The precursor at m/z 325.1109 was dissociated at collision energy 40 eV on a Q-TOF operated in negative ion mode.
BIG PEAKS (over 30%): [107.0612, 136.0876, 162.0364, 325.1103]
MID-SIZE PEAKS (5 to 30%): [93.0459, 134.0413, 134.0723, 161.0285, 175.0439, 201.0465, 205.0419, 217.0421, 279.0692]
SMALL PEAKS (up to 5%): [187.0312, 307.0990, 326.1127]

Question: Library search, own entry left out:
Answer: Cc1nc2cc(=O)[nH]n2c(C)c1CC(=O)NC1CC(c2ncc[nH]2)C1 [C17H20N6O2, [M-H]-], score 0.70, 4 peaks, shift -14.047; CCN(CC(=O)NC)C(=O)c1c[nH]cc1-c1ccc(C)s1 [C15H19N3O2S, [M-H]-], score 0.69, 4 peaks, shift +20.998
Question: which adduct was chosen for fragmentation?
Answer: [M-H]-
Question: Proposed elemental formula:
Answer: C17H15FN4O2
Question: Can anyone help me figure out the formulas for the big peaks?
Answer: 162.0364 C9H5FNO-; 136.0876 C7H10N3-; 107.0612 C6H7N2-
Question: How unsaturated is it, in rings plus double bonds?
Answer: 12
Question: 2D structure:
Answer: O=C(c1cc2cc(F)ccc2nc1O)N1CCC(c2ncc[nH]2)C1
